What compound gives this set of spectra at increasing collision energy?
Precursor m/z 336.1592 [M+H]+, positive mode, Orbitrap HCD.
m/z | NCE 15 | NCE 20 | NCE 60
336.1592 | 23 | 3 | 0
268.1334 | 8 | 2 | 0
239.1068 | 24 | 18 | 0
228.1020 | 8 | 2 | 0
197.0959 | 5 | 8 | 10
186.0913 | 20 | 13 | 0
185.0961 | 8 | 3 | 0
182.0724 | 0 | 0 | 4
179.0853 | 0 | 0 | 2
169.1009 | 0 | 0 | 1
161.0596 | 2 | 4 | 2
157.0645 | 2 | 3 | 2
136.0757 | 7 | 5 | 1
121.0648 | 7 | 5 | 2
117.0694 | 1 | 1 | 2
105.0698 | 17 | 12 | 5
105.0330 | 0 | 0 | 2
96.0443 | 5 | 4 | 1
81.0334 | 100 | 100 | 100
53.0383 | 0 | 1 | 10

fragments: 239.1068 C16H15O2+; 197.0959 C14H13O+; 105.0698 C8H9+; 81.0334 C5H5O+
formula: C21H21NO3
smiles: C(NC(=O)CC(c1ccccc1)c1cc(C)ccc1O)c1ccco1
name: N-(furan-2-ylmethyl)-3-(2-hydroxy-5-methylphenyl)-3-phenylpropanamide
